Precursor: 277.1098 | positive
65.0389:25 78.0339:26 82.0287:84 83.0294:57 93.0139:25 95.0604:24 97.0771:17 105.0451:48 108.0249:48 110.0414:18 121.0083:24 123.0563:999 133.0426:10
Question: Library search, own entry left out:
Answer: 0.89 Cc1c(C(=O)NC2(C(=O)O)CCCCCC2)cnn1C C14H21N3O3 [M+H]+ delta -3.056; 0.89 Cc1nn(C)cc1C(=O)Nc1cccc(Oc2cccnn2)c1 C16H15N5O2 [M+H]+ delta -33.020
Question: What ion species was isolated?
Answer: [M+H]+
Question: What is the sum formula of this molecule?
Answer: C13H13FN4O2
Question: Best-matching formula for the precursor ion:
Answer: C13H14FN4O2+
Question: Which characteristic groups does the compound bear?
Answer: amide; benzene ring; pyrazole; aryl fluoride
Question: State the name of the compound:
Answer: N-(3-carbamoyl-4-fluorophenyl)-1,5-dimethyl-1H-pyrazole-4-carboxamide
Question: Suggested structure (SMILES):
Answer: Cc1c(C(=O)Nc2ccc(F)c(C(N)=O)c2)cnn1C
Question: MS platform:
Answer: Bruker timsTOF Pro 2
Question: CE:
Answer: 60 eV
Question: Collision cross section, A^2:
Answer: 158.6
